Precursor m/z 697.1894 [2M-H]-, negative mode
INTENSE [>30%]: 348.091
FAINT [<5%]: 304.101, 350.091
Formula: C17H19NO5S
Precursor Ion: C34H37N2O10S2-
Smiles: O=C(O)c1cc(S(=O)(=O)NCCOC2CCC2)cc2ccccc12
Instrument: Bruker timsTOF Pro 2
Collision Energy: 20 eV
Ccs: 249.2
